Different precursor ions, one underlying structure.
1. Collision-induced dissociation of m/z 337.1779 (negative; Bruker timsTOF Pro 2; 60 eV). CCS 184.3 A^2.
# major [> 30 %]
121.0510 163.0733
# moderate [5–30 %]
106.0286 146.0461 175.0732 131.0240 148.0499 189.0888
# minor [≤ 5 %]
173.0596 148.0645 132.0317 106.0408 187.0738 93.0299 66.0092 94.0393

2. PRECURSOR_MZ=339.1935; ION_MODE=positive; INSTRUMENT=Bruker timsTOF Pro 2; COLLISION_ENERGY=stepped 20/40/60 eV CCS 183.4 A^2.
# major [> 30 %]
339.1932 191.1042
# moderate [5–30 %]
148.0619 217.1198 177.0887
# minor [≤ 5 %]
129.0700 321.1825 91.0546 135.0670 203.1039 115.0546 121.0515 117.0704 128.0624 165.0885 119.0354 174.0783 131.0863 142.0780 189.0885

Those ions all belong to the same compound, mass 338.1852 from 337.1779 as [M-H]-; 338.1862 from 339.1935 as [M+H]+.
- Empirical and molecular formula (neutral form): C18H22N6O
- Determine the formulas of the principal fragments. from the [M-H]- precursor, 189.0888 C8H9N6-; 175.0732 C7H7N6-; 173.0596 C7H5N6-; 163.0733 C6H7N6-; 146.0461 C6H4N5-
- Which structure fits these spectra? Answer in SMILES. Cn1ncc2c(N)nc(N3CCC(c4ccccc4)C(CO)C3)nc21
